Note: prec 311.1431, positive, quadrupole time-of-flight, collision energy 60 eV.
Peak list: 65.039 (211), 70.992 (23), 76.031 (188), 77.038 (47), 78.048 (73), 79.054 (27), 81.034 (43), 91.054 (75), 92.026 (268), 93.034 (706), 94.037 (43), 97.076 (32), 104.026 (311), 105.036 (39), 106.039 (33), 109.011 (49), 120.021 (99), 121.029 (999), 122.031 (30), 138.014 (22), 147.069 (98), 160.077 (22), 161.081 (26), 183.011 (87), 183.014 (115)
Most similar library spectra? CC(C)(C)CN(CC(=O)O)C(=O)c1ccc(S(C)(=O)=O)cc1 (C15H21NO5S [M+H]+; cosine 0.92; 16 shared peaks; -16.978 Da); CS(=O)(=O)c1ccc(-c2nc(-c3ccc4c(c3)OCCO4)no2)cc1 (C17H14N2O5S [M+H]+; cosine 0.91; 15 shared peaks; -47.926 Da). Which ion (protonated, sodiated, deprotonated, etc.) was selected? [M+H]+. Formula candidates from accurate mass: C15H22N2O3S (+2.3 ppm), C20H19FO2 (-3.5 ppm), C11H21F2N4O2P (-3.9 ppm), C13H24FO5P (+4.1 ppm); 35 CHNOPSFCl formulas within 10 ppm. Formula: C15H22N2O3S. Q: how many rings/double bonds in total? 6. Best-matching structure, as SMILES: c1cc(S(C)(=O)=O)ccc1C(=O)N1CCN(C)CC1CC. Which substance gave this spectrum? 2-ethyl-1-(4-methanesulfonylbenzoyl)-4-methylpiperazine.
